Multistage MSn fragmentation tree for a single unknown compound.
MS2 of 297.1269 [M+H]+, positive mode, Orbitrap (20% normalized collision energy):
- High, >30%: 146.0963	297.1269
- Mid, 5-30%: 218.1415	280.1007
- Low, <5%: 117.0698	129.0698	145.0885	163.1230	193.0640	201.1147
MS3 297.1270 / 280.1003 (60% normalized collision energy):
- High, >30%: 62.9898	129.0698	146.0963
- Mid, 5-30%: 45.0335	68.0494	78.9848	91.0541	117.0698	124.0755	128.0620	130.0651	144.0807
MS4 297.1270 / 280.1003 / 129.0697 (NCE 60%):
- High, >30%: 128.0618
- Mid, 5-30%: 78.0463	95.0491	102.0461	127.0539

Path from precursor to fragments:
C14H21N2O3S+, minus H3N gives C14H18NO3S+, minus C4H9NO3S gives C10H9+
Elemental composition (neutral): C14H20N2O3S. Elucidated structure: CC(C(=O)N1CC(N)C(c2ccccc2)C1)S(C)(=O)=O.
